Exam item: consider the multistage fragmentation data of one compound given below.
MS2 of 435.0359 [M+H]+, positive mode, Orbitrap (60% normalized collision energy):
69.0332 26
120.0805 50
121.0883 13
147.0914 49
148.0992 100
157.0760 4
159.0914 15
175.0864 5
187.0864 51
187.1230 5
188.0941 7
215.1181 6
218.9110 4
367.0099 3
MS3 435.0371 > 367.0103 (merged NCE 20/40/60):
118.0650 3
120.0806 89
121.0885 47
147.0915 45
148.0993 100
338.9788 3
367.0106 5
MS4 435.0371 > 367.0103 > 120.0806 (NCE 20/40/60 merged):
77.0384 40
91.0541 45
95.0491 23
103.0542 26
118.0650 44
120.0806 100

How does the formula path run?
C19H20BrN2O3S+ -(C4H4O)-> C15H16BrN2O2S+ -(C7H6BrNO2S)-> C8H10N+
1. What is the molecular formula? C19H19BrN2O3S
2. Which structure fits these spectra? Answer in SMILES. O=C(C1CC1)N1CCCc2ccc(NS(=O)(=O)c3ccc(Br)cc3)cc21
